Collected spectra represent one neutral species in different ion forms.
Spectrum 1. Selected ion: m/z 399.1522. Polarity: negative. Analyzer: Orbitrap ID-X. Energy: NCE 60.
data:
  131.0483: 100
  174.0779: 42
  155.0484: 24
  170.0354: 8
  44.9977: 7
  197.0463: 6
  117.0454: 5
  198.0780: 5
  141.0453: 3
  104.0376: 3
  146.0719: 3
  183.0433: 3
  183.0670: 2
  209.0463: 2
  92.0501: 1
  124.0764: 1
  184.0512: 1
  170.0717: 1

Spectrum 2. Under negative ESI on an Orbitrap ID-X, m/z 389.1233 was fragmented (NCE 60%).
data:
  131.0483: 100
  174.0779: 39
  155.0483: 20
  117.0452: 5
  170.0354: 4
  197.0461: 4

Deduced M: 354.1540 from 399.1522 as [M+HCOO]-; 354.1539 from 389.1233 as [M+Cl]-.
Formula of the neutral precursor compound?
C16H18N8O2
Which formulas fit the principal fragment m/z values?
from the [M+HCOO]- precursor, 197.0463 C10H5N4O-, 174.0779 C8H8N5-, 170.0354 C9H4N3O-, 131.0483 C7H5N3-, 117.0454 C7H5N2-
Report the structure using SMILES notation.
Cn1nnnc1-c1cccc(NC(=O)c2cn(CC3(C)COC3)nn2)c1
